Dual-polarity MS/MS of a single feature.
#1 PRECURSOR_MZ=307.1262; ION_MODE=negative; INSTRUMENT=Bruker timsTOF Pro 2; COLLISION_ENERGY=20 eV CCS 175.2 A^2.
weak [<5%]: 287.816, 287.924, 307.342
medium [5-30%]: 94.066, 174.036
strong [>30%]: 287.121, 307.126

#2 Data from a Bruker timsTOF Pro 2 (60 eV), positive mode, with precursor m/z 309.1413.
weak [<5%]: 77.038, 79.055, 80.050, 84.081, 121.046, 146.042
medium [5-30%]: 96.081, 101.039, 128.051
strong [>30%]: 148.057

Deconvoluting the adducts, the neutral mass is 308.1335 from 307.1262 as [M-H]-; 308.1340 from 309.1413 as [M+H]+.
formula	C16H18F2N2O2
fragments	from the [M-H]- precursor, 287.121 C16H16FN2O2-; 174.036 C10H5FNO-; 94.066 C6H8N-
smiles	O=C(Cc1c[nH]c2cc(F)ccc12)N1CCCC(F)(CO)C1
name	2-(6-fluoro-1H-indol-3-yl)-1-[3-fluoro-3-(hydroxymethyl)piperidin-1-yl]ethan-1-one
